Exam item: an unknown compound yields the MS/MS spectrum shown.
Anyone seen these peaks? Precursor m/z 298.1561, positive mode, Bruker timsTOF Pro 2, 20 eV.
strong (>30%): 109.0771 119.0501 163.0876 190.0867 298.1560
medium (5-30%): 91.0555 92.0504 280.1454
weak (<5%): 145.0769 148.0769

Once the [M+H]+ adduct is accounted for, M = 298.1561 - 1.0073 = 297.1488 Da.
Q: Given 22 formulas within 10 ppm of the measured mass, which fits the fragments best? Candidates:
C14H20FN3O3 -0.2 ppm, 100%
C15H24NO3P -1.9 ppm, 100%
C17H19N3O2 +3.7 ppm, 100%
C12H20ClN7 +6.6 ppm, 96%
C10H16FN9O +8.9 ppm, 100%
Fragment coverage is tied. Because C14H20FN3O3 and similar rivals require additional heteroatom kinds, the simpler C17H19N3O2 is chosen (+3.7 ppm; RDBE 10).
Going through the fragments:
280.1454 C17H18N3O+, loss of water (H2O)
190.0867 C11H12NO2+, loss of C6H8N2
163.0876 C9H11N2O+, loss of C8H9NO
119.0501 C8H7O+, loss of C9H13N3O
109.0771 C6H9N2+, loss of C11H11NO2
Q: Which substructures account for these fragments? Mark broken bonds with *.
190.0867 *C(=O)CCNC(=O)c1ccccc1C
163.0876 *CCC(=O)NCc1ccccn1
119.0501 *C(=O)c1ccccc1C
109.0771 *NCc1ccccn1
The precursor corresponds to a C17H19N3O2 species with structure Cc1ccccc1C(=O)NCCC(=O)NCc1ccccn1.
